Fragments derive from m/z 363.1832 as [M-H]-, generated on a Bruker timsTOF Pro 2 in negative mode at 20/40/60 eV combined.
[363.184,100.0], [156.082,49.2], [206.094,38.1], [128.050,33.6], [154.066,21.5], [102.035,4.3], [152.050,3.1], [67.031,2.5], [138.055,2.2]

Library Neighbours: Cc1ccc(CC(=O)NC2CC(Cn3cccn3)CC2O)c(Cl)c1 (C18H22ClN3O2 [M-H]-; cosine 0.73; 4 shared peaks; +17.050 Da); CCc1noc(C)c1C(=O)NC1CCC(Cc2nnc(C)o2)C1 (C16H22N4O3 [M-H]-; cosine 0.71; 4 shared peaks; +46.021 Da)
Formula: C21H24N4O2
Groups: amide, alcohol, nitrile, benzene ring, imidazole
Smiles: N#Cc1cccc(C2(C(=O)NC3CC(Cn4ccnc4)CC3O)CCC2)c1
